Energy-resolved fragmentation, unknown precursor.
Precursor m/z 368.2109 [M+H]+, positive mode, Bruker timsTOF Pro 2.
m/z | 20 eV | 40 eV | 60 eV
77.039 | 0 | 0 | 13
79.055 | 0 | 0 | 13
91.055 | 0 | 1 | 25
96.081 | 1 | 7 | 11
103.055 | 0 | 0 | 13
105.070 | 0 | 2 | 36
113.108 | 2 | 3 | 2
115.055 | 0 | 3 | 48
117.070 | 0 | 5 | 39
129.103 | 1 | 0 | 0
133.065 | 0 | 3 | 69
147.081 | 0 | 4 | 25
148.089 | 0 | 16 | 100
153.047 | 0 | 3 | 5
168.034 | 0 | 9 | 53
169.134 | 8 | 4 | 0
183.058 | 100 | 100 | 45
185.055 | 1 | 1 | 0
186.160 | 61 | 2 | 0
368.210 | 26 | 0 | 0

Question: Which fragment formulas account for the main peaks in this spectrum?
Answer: 186.160 C9H20N3O+, 183.058 C10H12ClO+, 147.081 C10H11O+, 133.065 C9H9O+, 117.070 C9H9+, 115.055 C9H7+, 105.070 C8H9+, 103.055 C8H7+
Question: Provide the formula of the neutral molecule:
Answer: C19H30ClN3O2
Question: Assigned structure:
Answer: COc1c(C)cc(C(C)NC2CCN(CC(=O)N(C)C)CC2)cc1Cl
Question: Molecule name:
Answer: 2-(4-{[1-(3-chloro-4-methoxy-5-methylphenyl)ethyl]amino}piperidin-1-yl)-N,N-dimethylacetamide
